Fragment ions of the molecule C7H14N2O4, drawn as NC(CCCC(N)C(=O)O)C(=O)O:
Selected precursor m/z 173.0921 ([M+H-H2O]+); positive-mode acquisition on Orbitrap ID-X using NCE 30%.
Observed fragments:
strong (>30%): 82.065 128.070
medium (5-30%): 84.080
